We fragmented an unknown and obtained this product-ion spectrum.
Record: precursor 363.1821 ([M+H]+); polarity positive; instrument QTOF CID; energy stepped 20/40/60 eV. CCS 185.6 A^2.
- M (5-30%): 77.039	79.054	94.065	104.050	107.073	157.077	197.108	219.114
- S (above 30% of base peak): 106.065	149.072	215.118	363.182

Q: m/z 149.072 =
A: C8H9N2O+
Q: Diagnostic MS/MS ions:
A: 77.039 = phenyl
Q: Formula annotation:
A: C21H22N4O2
Q: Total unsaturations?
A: 13
Q: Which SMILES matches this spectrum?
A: c1c(C2OCCC2C(=O)NCc2cncc(C)c2)cnn1-c1ccccc1
Q: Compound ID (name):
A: (2S,3S)-N-[(5-methylpyridin-3-yl)methyl]-2-(1-phenyl-1H-pyrazol-4-yl)oxolane-3-carboxamide
